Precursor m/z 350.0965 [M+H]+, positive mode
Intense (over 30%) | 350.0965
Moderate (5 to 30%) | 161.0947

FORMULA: C16H16FN3O3S
FRAGMENTS: 161.0947 C9H11N3+
SMILES: CCn1cnc2cc(NS(=O)(=O)c3ccc(OC)c(F)c3)ccc21
NAME: N-(1-ethyl-1H-benzimidazol-5-yl)-3-fluoro-4-methoxybenzenesulfonamide
INSTRUMENT: Orbitrap ID-X
COLLISION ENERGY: NCE 20
